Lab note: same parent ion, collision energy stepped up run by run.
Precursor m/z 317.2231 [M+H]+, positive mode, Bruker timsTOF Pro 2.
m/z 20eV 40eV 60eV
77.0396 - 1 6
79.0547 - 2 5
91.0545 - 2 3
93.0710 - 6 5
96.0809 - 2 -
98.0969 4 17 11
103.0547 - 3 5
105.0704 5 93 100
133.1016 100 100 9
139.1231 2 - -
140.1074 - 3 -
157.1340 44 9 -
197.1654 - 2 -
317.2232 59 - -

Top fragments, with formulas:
157.1340 C8H17N2O+; 133.1016 C10H13+; 98.0969 C6H12N+
Molecular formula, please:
C19H28N2O2
Name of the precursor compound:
N-({1-[2-methyl-2-(2-methylphenyl)propanoyl]piperidin-4-yl}methyl)acetamide
Suggested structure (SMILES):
CC(=O)NCC1CCN(C(=O)C(C)(C)c2ccccc2C)CC1
